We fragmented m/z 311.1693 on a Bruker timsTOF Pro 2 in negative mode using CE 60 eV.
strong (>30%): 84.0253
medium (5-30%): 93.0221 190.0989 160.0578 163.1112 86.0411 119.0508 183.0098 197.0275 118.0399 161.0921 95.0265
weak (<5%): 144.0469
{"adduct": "[M-H]-", "neutral_mass": "312.1762", "formula": "C15H22F2N4O", "smiles": "Cn1cc(NC(=O)N2CCC(F)(F)C2)c(C2CCCCC2)n1"}
